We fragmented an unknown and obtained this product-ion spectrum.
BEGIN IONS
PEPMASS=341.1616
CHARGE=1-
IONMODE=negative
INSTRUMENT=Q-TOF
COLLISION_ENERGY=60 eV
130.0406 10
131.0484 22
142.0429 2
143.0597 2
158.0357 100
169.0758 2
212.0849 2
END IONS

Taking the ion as [M-H]-, the neutral mass is 341.1616 + 1.0073 = 342.1689 Da.
Of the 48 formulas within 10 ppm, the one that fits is C18H22N4O3 (-0.9 ppm, RDBE 10).
Explaining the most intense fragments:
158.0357 C8H4N3O-, loss of C10H17NO2
131.0484 C9H7O-, loss of C9H14N4O2
130.0406 C7H4N3-, loss of C11H17NO3
Substructures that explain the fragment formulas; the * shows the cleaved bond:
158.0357 *Nc1ccc(-c2noc(*)n2)cc1
Top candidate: N-[4-(5-tert-butyl-1,2,4-oxadiazol-3-yl)phenyl]-6-oxopiperidine-3-carboxamide, C18H22N4O3, SMILES CC(C)(C)c1nc(-c2ccc(NC(=O)C3CCC(=O)NC3)cc2)no1
